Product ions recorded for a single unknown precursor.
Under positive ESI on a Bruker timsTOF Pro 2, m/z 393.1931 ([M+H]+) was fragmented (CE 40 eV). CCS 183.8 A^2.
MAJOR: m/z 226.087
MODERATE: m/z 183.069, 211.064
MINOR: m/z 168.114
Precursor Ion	C22H25N4O3+
Formula	C22H24N4O3
Rdbe	13
Smiles	COc1cccc(Nc2ccccc2C(=O)N2CCOC(Cn3cccn3)C2)c1
